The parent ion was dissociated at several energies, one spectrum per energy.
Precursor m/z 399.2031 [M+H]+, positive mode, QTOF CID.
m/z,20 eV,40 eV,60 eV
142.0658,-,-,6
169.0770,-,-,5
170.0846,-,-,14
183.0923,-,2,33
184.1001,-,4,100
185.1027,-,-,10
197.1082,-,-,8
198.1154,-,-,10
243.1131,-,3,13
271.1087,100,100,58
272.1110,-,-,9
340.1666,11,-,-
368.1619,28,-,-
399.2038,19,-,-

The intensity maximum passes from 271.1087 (C15H15N2O3+) at low energy to 184.1001 (C12H12N2+) at high energy.
{"formula": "C21H26N4O4", "smiles": "CNC(=O)C1CCCN1C(=O)c1ccc(-n2nc(C)c(CCC(=O)O)c2C)cc1"}
